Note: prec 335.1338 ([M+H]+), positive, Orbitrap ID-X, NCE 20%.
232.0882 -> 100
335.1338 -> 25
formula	C16H19FN4OS
fragments	232.0882 C12H11FN3O+
rdbe	9
groups	urea, thioether, benzene ring, pyrazole, aryl fluoride
smiles	Cc1cc(C)n(-c2ccc(NC(=O)N3CCSCC3)cc2F)n1
